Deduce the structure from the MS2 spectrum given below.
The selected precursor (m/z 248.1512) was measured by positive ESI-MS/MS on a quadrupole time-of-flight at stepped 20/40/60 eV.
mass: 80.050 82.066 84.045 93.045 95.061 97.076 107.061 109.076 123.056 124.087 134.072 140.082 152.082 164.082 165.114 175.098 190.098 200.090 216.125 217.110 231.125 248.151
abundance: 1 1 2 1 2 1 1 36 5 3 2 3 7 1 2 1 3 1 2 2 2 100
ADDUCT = [M+H]+
NEUTRAL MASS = 247.1433
PRECURSOR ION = C12H18N5O+
FRAGMENTS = 124.087 C6H10N3+; 123.056 C6H7N2O+; 109.076 C6H9N2+
FORMULA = C12H17N5O
RDBE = 7
GROUPS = methoxy; aniline nitrogen; pyrazole; pyrimidine
SMILES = COc1cc(C)nc(Nc2c(C)nn(C)c2C)n1
NAME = 4-methoxy-6-methyl-N-(1,3,5-trimethyl-1H-pyrazol-4-yl)pyrimidin-2-amine
